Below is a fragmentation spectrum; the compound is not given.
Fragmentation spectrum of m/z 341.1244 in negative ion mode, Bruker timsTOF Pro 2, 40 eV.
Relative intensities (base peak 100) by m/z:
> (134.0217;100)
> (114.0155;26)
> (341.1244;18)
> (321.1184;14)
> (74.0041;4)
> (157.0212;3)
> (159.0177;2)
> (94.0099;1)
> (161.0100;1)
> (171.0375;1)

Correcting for [M-H]-, the parent compound comes out at 341.1244 + 1.0073 = 342.1317 Da.
Accurate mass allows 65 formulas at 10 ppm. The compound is C15H17F3N4O2 (+3.8 ppm, 8 rings plus double bonds).
Annotated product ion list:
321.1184 C15H15F2N4O2-, loss of hydrogen fluoride (FH)
134.0217 C5H3F3N-, loss of C10H13N3O2
114.0155 C5H2F2N-, loss of C10H14FN3O2
74.0041 C5N-, loss of C10H16F3N3O2
Assign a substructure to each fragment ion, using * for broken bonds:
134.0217 *c1c[nH]c(C(F)(F)F)c1
Structure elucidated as Cn1ccnc1C1OCCC1CNC(=O)c1c[nH]c(C(F)(F)F)c1; its formula is C15H17F3N4O2.
